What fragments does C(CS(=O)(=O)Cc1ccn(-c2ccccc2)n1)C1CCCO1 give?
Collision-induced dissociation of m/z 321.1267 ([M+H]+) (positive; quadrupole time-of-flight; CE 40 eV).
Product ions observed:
mass = 116.0498,117.0576,130.0655,157.0765
RelativeIntensity = 3,7,11,100
Ion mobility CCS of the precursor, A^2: 173.3
